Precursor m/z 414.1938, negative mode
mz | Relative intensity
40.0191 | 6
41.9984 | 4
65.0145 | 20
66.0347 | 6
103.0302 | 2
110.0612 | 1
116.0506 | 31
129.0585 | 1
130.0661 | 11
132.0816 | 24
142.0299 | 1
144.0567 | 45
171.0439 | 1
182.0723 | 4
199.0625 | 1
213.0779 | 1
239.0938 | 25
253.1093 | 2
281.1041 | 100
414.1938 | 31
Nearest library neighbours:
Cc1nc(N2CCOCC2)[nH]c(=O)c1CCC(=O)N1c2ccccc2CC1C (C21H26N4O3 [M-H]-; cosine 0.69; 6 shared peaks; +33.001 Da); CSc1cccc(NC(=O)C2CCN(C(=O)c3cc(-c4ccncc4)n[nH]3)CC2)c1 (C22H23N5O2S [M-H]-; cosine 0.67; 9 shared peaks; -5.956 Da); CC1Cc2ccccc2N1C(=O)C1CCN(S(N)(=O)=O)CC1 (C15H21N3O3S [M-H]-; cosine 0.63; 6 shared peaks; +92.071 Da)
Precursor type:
[M-H]-
Formula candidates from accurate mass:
C24H25N5O2 (+0.6 ppm), C21H34FNO2S2 (-1.0 ppm), C11H27ClF5N9 (+3.0 ppm), C16H29F4N5OS (-4.4 ppm); 46 CHNOPSFCl formulas within 5 ppm
Elemental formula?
C24H25N5O2
Molecule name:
2-METHYL-1-{1-[5-(PYRIDIN-4-YL)-1H-PYRAZOLE-3-CARBONYL]PIPERIDINE-4-CARBONYL}-2,3-DIHYDRO-1H-INDOLE
What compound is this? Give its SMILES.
c1cccc2c1N(C(=O)C1CCN(C(=O)c3cc(-c4ccncc4)n[nH]3)CC1)C(C)C2
Which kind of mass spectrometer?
Orbitrap ID-X, MSn scans merged into one pseudo-MS2
Energy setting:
stepped or merged NCE 20/40/45/60
